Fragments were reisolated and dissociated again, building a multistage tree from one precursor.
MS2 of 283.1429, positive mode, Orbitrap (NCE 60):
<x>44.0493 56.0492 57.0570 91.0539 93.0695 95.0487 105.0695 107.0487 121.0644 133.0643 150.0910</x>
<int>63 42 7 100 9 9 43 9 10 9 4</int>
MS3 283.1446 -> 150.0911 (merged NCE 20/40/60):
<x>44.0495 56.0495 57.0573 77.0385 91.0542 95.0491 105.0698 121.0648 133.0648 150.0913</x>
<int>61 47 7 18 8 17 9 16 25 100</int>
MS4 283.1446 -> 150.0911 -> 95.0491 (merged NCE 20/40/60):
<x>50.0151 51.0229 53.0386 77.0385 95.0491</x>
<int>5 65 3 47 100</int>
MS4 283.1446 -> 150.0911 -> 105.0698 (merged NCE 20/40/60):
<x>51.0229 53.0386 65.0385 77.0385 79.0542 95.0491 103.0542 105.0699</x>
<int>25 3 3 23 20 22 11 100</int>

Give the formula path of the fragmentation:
C17H19N2O2+ -(C8H7NO)-> C9H12NO+ -(C3H5N)-> C6H7O+
C17H19N2O2+ -(C8H7NO)-> C9H12NO+ -(CH3NO)-> C8H9+
Q: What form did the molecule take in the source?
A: [M+H]+
Q: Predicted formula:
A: C17H18N2O2
Q: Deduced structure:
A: O=C(NCc1ccccc1)N1CCOc2ccccc2C1
